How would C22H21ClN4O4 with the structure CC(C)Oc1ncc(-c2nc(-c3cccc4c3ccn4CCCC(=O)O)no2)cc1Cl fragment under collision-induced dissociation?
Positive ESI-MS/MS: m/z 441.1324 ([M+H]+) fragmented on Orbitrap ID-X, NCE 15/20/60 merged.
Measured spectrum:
72.9837	5
127.9896	2
146.0002	12
155.9846	100
198.0318	64
226.0978	10
